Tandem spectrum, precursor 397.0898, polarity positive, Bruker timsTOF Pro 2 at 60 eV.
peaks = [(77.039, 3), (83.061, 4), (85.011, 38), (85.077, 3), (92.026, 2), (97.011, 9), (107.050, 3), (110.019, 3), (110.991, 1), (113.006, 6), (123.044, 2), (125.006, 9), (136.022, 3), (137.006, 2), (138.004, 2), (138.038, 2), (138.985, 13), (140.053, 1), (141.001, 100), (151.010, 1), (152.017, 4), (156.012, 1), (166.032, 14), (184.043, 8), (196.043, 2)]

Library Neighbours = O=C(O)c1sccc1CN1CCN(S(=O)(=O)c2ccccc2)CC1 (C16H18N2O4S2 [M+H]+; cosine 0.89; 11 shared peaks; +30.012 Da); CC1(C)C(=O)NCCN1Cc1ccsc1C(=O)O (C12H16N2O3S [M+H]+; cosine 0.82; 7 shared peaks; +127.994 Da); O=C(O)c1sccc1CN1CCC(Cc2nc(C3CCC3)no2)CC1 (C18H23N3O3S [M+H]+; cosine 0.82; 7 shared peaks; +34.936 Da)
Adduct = [M+H]+
Formula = C17H20N2O5S2
Groups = carboxylic acid; methoxy; tertiary amine; sulfonamide; benzene ring; piperazine; thiophene
Smiles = O=C(O)c1sccc1CN1CCN(S(=O)(=O)c2ccc(OC)cc2)CC1
